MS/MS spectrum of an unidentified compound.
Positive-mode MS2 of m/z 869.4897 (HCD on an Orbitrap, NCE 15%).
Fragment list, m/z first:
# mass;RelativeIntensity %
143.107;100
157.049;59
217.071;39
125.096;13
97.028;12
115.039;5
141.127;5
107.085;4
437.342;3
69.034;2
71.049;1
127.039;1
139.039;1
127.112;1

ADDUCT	[M+H]+
FORMULA	C45H72O16
SMILES	CC(=O)OC1C(O)COC(OC2CCC34CC35CCC3(C)C(C6(C)CCC(C(C)(C)O)O6)C(O)CC3(C)C5CC(OC3OC(CO)C(O)C(O)C3O)C4C2(C)C)C1OC(C)=O
NAME	Astragaloside I
REPORTED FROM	Astragalus mongholicus, Astragalus membranaceus, among others
